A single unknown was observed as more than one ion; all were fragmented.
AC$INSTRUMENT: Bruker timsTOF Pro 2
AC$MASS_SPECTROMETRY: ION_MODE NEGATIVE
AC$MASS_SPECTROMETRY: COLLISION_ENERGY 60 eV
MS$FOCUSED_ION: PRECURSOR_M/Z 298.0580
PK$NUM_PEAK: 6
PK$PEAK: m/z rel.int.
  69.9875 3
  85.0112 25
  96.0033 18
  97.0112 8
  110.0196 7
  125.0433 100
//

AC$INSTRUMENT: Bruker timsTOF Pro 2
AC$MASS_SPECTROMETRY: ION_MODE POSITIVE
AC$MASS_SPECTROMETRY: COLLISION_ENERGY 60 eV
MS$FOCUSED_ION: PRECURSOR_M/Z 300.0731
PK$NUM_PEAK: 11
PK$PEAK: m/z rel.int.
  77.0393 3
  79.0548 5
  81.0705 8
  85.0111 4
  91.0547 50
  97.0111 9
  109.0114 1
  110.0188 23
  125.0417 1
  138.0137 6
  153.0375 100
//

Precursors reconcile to 299.0653 from 298.0580 as [M-H]-; 299.0658 from 300.0731 as [M+H]+.
{"formula": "C13H17NO3S2", "fragments": "from the [M-H]- precursor, 125.0433 C7H9S-; 110.0196 C6H6S-; 97.0112 C5H5S-; 96.0033 C5H4S-; 85.0112 C4H5S-", "smiles": "C1CSCC1(NC(=O)c1cc(CC)c(C)s1)C(=O)O"}
